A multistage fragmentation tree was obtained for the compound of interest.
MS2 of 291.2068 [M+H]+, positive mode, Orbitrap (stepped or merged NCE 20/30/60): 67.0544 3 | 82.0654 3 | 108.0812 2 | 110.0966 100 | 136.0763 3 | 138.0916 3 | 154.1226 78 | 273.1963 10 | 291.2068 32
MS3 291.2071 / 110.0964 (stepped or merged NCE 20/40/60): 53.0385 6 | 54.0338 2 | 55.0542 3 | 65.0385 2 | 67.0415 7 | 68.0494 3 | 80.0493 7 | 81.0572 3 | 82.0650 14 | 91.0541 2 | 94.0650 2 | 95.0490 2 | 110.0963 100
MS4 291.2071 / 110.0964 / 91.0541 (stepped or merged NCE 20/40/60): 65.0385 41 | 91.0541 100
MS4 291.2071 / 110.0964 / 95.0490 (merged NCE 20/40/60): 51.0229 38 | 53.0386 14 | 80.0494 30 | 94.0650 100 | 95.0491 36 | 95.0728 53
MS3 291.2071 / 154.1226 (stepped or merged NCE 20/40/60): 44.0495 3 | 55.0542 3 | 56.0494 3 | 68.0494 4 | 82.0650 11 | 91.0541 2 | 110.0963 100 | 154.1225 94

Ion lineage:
C17H27N2O2+, minus C10H15NO2 gives C7H12N+, minus H5N gives C7H7+
C17H27N2O2+, minus C8H11NO gives C9H16NO+
{"formula": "C17H26N2O2", "smiles": "CCc1ccc(O)c(NC(=O)CC(C)C2CCCNC2)c1"}
